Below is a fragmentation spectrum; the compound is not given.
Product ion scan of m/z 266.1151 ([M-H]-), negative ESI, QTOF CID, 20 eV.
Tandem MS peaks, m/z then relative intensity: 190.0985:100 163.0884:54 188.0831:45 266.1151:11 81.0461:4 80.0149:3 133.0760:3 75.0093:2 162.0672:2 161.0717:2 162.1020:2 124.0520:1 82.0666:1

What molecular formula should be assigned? C12H17N3O4. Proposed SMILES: O=C(O)C1(COC)CCCN1C(=O)c1cnn(C)c1. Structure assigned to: 2-(methoxymethyl)-1-(1-methyl-1H-pyrazole-4-carbonyl)pyrrolidine-2-carboxylic acid.
